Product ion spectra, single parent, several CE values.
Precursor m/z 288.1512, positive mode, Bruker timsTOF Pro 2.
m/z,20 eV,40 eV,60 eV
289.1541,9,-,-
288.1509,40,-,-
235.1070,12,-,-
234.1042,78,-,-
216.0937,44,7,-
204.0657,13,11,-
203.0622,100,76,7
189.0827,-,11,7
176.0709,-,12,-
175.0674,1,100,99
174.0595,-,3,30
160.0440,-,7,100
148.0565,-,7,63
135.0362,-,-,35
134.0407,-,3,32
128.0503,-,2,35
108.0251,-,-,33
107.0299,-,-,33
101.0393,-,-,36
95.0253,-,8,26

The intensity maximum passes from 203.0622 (C11H8FN2O+) at low energy to 160.0440 (C9H5FN2+) at high energy.
{"adduct": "[M+H]+", "fragments": "234.1042 C12H13FN3O+, 216.0937 C12H11FN3+, 203.0622 C11H8FN2O+, 175.0674 C10H8FN2+, 174.0595 C10H7FN2+, 160.0440 C9H5FN2+", "formula": "C16H18FN3O", "smiles": "Cc1nc2cc(F)cc(C(=O)N(C)CC3CC3)c2nc1C"}
